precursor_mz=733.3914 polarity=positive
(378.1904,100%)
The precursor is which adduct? [2M+Na]+. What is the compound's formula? C19H25N5O2. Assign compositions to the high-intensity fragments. 378.1904 C19H25N5NaO2+. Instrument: Bruker timsTOF Pro 2. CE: 20 eV. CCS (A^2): 272.2.
